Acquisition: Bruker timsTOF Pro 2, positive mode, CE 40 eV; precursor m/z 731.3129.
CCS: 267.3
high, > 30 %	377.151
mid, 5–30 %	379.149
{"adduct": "[2M+Na]+", "formula": "C17H26N2O4S", "precursor_ion": "C34H52N4NaO8S2+"}
